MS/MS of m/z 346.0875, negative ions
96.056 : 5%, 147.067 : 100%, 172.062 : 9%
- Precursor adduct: [M-H]-
- What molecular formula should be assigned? C16H15ClFN5O
- Loss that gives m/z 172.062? C8H8ClFO
- Candidate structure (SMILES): Cc1cc2nccc(NC(=O)NC(C)c3c(F)cccc3Cl)n2n1
- Proposed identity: 1-[1-(2-chloro-6-fluorophenyl)ethyl]-3-{2-methylpyrazolo[1,5-a]pyrimidin-7-yl}urea
- Instrument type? Bruker timsTOF Pro 2
- CE: 40 eV
- Collision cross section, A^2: 194.9
